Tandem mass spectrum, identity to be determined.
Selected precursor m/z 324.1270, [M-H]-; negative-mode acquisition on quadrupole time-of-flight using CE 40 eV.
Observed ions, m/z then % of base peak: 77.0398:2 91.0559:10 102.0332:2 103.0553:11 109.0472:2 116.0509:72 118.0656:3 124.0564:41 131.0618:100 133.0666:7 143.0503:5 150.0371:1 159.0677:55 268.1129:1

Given [M-H]-, one obtains M = 324.1270 + 1.0073 = 325.1343 Da.
Taking C17H16FN5O from the 39 candidates at 10 ppm (+1.2 ppm error, RDBE 12).
Fragment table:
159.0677 C8H7N4-, loss of C9H8FNO
133.0666 C9H9O-, loss of C8H6FN5
124.0564 C7H7FN-, loss of C10H8N4O
118.0656 C8H8N-, loss of C9H7FN4O
116.0509 C8H6N-, loss of C9H9FN4O
The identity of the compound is Cc1ccc(NC(=O)Cn2nnc(-c3ccccc3C)n2)cc1F, formula C17H16FN5O.
